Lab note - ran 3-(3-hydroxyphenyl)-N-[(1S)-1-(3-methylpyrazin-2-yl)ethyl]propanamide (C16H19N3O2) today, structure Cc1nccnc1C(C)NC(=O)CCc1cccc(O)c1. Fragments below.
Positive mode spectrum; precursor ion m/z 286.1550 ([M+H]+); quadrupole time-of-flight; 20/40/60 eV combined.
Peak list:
121.075  100%, 138.103  27%, 286.155  12%, 107.050  9%, 93.045  8%, 77.039  8%, 149.060  5%, 103.055  5%, 119.061  4%, 91.055  3%, 106.053  3%, 120.068  2%, 93.070  2%
Collision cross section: 162.3
